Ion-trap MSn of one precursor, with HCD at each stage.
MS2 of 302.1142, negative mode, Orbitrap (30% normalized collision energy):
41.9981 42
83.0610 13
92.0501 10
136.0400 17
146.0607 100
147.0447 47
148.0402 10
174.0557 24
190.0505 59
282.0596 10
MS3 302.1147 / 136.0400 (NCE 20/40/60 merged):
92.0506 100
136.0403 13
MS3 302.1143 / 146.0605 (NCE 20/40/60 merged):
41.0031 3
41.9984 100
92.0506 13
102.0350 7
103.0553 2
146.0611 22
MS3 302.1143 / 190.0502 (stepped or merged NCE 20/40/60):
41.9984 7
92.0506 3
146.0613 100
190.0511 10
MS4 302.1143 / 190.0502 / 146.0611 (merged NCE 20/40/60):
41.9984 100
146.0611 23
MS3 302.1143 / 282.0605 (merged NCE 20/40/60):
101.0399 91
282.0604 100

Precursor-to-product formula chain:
C15H16N3O4-, minus C8H10N2O2 gives C7H6NO2-
C15H16N3O4-, minus C6H8N2O3 gives C9H8NO-
C15H16N3O4-, minus C5H8N2O gives C10H8NO3-, minus CO2 gives C9H8NO-
1. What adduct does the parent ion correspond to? [M-H]-
2. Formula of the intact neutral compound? C15H17N3O4
3. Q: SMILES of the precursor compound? c1(C(=O)O)ccc(NC(=O)CCc2nc(C(C)C)no2)cc1
